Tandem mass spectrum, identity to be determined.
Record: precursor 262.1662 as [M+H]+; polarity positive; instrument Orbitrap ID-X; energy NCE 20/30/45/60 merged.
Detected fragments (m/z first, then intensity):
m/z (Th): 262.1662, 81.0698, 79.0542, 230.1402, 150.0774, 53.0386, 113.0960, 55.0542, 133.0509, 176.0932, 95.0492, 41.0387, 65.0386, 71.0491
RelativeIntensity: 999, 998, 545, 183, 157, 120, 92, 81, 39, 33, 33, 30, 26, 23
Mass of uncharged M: 261.1590
Precursor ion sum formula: C13H20N5O+
Note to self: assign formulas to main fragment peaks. 230.1402 C12H16N5+; 150.0774 C6H8N5+; 133.0509 C6H5N4+; 113.0960 C7H13O+; 81.0698 C6H9+; 79.0542 C6H7+; 55.0542 C4H7+; 53.0386 C4H5+
Assign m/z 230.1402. C12H16N5+
What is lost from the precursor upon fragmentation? CH4O (methanol) to 230.1402
Anyone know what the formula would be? C13H19N5O
How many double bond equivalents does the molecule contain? 7
Identify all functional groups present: methoxy, aniline nitrogen, pyrazole, pyrimidine
Inferred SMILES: COC1CC(Nc2ncnc3c2cnn3C)C1(C)C
